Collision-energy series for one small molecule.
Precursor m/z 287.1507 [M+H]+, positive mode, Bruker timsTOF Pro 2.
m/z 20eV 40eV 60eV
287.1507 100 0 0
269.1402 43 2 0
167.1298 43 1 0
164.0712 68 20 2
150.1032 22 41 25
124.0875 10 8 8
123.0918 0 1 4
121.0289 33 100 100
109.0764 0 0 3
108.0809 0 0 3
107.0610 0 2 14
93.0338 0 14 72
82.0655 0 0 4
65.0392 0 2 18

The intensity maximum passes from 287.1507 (C15H19N4O2+) at low energy to 121.0289 (C7H5O2+) at high energy.
What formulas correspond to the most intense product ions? 269.1402 C15H17N4O+; 167.1298 C8H15N4+; 164.0712 C9H10NO2+; 150.1032 C8H12N3+; 124.0875 C6H10N3+; 121.0289 C7H5O2+; 107.0610 C6H7N2+; 93.0338 C6H5O+
Formula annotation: C15H18N4O2
Assigned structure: Cc1cc(C)nc(NCCNC(=O)c2ccc(O)cc2)n1
